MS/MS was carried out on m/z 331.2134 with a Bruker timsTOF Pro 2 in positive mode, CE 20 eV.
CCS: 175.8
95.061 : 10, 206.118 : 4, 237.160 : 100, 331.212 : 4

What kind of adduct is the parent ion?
[M+H]+
If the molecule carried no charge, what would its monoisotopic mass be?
330.2056
Formula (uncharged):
C18H26N4O2
Annotated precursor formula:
C18H27N4O2+
Which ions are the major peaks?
237.160 C13H21N2O2+, 206.118 C12H16NO2+, 95.061 C5H7N2+
Can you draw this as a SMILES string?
COc1cc(OC)cc(N2CCC(N(C)Cc3c[nH]nc3C)C2)c1
